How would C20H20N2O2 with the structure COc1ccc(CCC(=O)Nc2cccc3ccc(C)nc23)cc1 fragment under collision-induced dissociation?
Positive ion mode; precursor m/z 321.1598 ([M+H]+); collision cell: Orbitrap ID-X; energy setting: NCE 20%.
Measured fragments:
strong (>30%): 159.0915 [C10H11N2+] 303.1490 [C20H19N2O+] 321.1595 [C20H21N2O2+]
medium (5-30%): 121.0648 [C8H9O+]
